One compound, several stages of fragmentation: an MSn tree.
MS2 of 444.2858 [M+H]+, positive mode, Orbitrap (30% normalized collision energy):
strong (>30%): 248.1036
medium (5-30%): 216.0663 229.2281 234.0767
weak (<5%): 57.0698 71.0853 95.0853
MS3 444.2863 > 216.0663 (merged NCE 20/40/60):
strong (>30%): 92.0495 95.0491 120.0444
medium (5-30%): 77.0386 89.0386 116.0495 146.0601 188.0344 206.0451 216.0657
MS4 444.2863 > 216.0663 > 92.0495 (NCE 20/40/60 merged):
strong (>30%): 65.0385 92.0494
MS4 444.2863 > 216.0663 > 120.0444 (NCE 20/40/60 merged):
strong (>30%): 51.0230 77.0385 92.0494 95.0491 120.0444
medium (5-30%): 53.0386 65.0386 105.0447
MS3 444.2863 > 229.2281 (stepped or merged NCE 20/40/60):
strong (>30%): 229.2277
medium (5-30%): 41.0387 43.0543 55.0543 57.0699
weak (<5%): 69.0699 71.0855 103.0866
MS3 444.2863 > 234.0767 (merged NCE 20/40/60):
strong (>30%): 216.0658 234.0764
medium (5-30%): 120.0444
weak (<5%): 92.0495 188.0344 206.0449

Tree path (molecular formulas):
C25H38N3O4+ -(C13H28N2O)-> C12H10NO3+ -(C6H4O3)-> C6H6N+
C25H38N3O4+ -(C12H9NO3)-> C13H29N2O+
Assigned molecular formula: C25H37N3O4
Class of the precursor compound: Quinoline carboxamides
Canonical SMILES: CCCCCCCCCCCCC(=O)NNC(=O)c1c(O)c2ccccc2n(CC)c1=O
